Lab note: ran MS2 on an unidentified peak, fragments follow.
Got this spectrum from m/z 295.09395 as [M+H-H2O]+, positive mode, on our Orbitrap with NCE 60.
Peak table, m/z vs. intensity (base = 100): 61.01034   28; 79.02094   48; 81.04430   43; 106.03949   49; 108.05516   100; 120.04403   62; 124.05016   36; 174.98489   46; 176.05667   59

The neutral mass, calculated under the [M+H-H2O]+ assumption, is 295.09395 + 17.0033 = 312.0972 Da.
Searched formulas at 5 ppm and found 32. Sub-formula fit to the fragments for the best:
C14H12N6O3 +0.5 ppm, 74%
C10H16F3N4O2P +3.0 ppm, 74%
C11H13FN6O4 -3.2 ppm, 74%
C9H12F4N6O2 +4.7 ppm, 62%
Equal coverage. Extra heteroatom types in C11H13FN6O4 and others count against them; C14H12N6O3 stands (+0.5 ppm, RDBE 12).
Assigned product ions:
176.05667 C7H6N5O+, loss of C7H5NO
120.04403 C7H6NO+, loss of C7H5N5O
Fragmentation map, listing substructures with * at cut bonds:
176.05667 *Cc1cnc2[nH]c(N)nc(=O)c2n1
120.04403 *Nc1ccc(C(*)=O)cc1
These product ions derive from Nc1nc(=O)c2nc(CNc3ccc(C(=O)O)cc3)cnc2[nH]1, molecular formula C14H12N6O3.
